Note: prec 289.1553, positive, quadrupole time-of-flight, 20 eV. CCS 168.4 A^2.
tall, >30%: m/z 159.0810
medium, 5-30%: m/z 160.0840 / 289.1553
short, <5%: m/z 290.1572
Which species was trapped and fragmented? [M+H]+. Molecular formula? C16H20N2O3. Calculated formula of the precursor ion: C16H21N2O3+. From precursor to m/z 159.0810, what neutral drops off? C5H10N2O2. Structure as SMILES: NC(=O)C1CN(C(=O)c2ccc3c(c2)CCCC3)CCO1.
